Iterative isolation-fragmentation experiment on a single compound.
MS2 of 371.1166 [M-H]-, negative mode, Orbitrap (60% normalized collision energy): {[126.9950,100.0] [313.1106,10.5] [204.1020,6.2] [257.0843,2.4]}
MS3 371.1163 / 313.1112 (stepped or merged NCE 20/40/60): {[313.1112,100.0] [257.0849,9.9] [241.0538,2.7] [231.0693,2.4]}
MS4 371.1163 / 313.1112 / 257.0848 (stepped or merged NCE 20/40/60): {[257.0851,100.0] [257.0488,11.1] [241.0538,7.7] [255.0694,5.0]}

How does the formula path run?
C20H20ClN2O3-, minus C2H2O2 gives C18H18ClN2O-, minus C3H4O gives C15H14ClN2-
Chemical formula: C20H21ClN2O3
In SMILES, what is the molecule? Cc1ccc(NC(=O)COc2ccc(Cl)cc2)cc1N1CCCCC1=O
